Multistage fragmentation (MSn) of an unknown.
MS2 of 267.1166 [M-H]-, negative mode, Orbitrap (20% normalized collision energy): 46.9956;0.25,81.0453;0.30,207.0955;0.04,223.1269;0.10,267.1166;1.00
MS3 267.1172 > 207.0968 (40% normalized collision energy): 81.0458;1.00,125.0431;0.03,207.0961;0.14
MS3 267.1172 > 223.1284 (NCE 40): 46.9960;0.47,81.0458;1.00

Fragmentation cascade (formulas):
C13H19N2O2S- -(C2H4O2)-> C11H15N2S-
C13H19N2O2S- -(CO2)-> C12H19N2S-
Q: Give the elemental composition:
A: C13H20N2O2S
Q: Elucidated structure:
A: CSCC1CCC(C(=O)O)(n2cc(C)cn2)CC1
